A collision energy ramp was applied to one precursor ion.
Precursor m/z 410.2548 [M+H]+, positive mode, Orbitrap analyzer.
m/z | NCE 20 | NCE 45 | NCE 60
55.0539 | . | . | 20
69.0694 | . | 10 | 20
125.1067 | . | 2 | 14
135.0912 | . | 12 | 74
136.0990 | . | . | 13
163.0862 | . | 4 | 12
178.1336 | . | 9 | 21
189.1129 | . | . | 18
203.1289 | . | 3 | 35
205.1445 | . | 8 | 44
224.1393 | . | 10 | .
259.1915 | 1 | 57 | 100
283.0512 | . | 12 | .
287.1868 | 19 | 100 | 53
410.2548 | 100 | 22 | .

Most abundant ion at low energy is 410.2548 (C23H32N5O2+); at high energy it is 259.1915 (C15H23N4+).
1. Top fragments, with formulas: 287.1868 C16H23N4O+; 259.1915 C15H23N4+; 205.1445 C11H17N4+; 203.1289 C11H15N4+; 189.1129 C10H13N4+; 178.1336 C10H16N3+; 69.0694 C5H9+; 55.0539 C4H7+
2. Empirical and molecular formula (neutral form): C23H31N5O2
3. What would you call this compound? 1-[2-(AZEPAN-1-YL)PYRIMIDIN-5-YL]-N-(2-METHOXYPHENYL)PIPERIDINE-4-CARBOXAMIDE
4. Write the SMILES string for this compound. COc1ccccc1NC(=O)C1CCN(c2cnc(N3CCCCCC3)nc2)CC1
